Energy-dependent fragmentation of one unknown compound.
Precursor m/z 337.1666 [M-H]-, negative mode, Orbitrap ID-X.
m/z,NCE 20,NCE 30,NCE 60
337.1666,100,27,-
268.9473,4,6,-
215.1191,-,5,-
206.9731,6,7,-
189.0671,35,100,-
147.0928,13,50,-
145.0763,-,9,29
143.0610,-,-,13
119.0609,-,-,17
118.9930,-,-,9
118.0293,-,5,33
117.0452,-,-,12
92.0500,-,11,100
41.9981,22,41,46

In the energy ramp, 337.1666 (C19H21N4O2-) starts as the base peak and 92.0500 (C6H6N-) ends as it.
Question: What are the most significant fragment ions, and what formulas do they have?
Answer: 189.0671 C10H9N2O2-; 147.0928 C9H11N2-; 145.0763 C9H9N2-; 143.0610 C9H7N2-; 119.0609 C7H7N2-; 118.0293 C7H4NO-; 117.0452 C7H5N2-; 92.0500 C6H6N-
Question: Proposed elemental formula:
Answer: C19H22N4O2
Question: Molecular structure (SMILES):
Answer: C(=O)(NCC)c1ccc(NC(=O)N2CCCC2c2cccnc2)cc1
